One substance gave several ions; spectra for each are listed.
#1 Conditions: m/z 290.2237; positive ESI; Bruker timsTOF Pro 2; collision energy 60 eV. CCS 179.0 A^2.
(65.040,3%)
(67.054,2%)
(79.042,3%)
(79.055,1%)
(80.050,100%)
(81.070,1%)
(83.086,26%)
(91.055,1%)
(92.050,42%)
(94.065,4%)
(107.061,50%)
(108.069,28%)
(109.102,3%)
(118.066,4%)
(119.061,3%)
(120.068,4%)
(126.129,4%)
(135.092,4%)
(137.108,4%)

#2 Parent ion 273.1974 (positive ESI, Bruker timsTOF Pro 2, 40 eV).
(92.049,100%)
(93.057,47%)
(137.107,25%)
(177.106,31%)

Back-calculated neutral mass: 289.2164 from 290.2237 as [M+H]+; 289.2167 from 273.1974 as [M+H-NH3]+.
Q: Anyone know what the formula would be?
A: C17H27N3O
Q: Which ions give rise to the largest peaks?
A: from the [M+H-NH3]+ precursor, 137.107 C8H13N2+; 93.057 C6H7N+; 92.049 C6H6N+
Q: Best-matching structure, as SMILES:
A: CCN(Cc1ccncc1)C(=O)C(N)CC1CCCCC1
Q: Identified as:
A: 2-amino-3-cyclohexyl-N-ethyl-N-[(pyridin-4-yl)methyl]propanamide
